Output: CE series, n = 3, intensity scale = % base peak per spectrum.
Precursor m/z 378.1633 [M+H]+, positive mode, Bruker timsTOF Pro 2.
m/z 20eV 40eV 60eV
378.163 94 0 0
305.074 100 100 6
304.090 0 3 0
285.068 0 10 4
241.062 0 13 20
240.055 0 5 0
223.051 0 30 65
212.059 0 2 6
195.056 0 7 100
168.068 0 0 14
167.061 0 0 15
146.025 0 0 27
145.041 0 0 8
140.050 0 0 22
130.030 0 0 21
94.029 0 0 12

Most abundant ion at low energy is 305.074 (C15H11F2N2O3+); at high energy it is 195.056 (C12H7N2O+).
Fragments: 305.074 C15H11F2N2O3+, 285.068 C15H10FN2O3+, 241.062 C13H9N2O3+, 195.056 C12H7N2O+, 168.068 C11H8N2+, 167.061 C8H8FN2O+, 140.050 C7H7FNO+, 94.029 C5H4NO+
Formula: C19H21F2N3O3
Name: N-[2-(tert-butylcarbamoyl)phenyl]-2-(2,2-difluoroethoxy)pyridine-4-carboxamide
Smiles: CC(C)(C)NC(=O)c1ccccc1NC(=O)c1ccnc(OCC(F)F)c1
